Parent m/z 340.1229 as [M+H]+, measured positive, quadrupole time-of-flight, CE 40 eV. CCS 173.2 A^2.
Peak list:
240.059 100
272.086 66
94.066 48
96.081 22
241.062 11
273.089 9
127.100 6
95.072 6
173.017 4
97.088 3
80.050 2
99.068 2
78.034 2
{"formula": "C16H19ClFN3O2", "smiles": "COC1CC(c2ncc[nH]2)N(CCOc2ccc(F)cc2Cl)C1", "name": "2-[(4R)-1-[2-(2-chloro-4-fluorophenoxy)ethyl]-4-methoxypyrrolidin-2-yl]-1H-imidazole"}
